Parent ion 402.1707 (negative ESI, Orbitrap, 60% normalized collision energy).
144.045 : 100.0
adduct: [M+Cl]-
candidate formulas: C15H28F3N5S (-1.2 ppm), C20H25N5O2 (+1.3 ppm), C17H26FN5O3 (-1.8 ppm), C18H30N3O3P (-3.2 ppm), C19H29NO6 (+4.9 ppm); 19 CHNOPSFCl formulas within 5 ppm
formula: C20H25N5O2
fragments: 144.045 C9H6NO-
rdbe: 11
smiles: C1CN(C(=O)Cc2c[nH]c3ccc(OC)cc23)CCC1c1nncn1CC
